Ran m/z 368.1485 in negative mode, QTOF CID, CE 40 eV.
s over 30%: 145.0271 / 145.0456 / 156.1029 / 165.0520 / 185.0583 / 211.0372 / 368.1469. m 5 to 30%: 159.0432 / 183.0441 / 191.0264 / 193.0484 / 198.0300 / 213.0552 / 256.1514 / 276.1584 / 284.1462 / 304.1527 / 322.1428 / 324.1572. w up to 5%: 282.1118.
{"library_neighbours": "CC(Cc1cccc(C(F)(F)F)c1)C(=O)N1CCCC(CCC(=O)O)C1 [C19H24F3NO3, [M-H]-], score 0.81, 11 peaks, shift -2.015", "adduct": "[M-H]-", "formula": "C19H22F3NO3", "fragments": "211.0372 C11H6F3O-, 185.0583 C10H8F3-, 165.0520 C10H7F2-, 156.1029 C8H14NO2-, 145.0271 C7H4F3-", "groups": "carboxylic acid; amide; benzene ring; piperidine; trifluoromethyl", "smiles": "O=C(O)CCC1CCCN(C(=O)C2CC2c2ccc(C(F)(F)F)cc2)C1"}
